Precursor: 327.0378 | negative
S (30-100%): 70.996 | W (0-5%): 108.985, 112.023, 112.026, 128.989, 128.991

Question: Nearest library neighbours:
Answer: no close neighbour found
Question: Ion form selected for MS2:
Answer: [M-H]-
Question: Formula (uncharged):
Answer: C14H14ClFN2O2S
Question: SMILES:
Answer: Cc1nc(C)c(C(=O)NC(CO)c2ccc(Cl)c(F)c2)s1
Question: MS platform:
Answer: Bruker timsTOF Pro 2
Question: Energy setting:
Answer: 60 eV
Question: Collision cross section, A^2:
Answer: 175.6
